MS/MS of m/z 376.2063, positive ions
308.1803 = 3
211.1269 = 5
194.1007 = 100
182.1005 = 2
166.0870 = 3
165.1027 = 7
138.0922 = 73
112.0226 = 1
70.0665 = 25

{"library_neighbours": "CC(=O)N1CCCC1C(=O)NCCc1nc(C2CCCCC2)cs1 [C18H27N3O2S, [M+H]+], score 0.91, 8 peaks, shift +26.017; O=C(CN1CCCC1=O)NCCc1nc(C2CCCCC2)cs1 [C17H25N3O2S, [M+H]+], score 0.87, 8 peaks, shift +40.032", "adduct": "[M+H]+", "formula": "C20H29N3O2S", "precursor_ion": "C20H30N3O2S+", "diagnostic_ions": "70.0665 = pyrrolinium (proline/pyrrolidine immonium)", "smiles": "O=C(NCCc1nc(C2CCCCC2)cs1)C1CCCN1C(=O)C1CC1", "instrument": "Bruker timsTOF Pro 2", "collision_energy": "40 eV", "ccs": "188.6"}
